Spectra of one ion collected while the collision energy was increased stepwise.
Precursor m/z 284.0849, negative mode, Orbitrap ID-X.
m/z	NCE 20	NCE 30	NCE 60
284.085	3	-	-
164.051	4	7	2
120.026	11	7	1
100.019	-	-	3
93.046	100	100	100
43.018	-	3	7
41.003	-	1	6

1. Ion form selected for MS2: [M-H]-
2. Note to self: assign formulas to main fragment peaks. 120.026 C7H3FN-; 93.046 C5H5N2-
3. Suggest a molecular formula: C15H12FN3O2
4. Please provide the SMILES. O=C(Nc1cccnc1)C1CC(c2ccc(F)cc2)=NO1
